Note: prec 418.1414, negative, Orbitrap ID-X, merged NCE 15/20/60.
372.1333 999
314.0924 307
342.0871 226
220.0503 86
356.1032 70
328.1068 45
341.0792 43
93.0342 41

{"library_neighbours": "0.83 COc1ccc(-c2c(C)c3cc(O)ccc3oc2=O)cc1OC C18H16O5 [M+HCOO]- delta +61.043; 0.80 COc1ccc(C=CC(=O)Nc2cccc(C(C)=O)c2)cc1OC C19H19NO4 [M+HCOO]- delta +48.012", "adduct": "[M+HCOO]-", "candidate_formulas": "C22H19N3O3 (+1.5 ppm), C15H29Cl2NO5 (+2.5 ppm), C13H25ClFN3O6 (+4.3 ppm); 46 CHNOPSFCl formulas within 5 ppm", "formula": "C22H19N3O3", "class": "Diphenylethers", "smiles": "COc1cc2ncnc(Nc3ccc(Oc4ccccc4)cc3)c2cc1OC"}
